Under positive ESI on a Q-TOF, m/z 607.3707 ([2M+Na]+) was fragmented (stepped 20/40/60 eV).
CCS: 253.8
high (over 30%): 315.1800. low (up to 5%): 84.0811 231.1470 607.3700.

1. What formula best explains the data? C15H24N4O2
2. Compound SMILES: Cc1nc(C2(NC(=O)NC3CCCCC3)CCCC2)no1
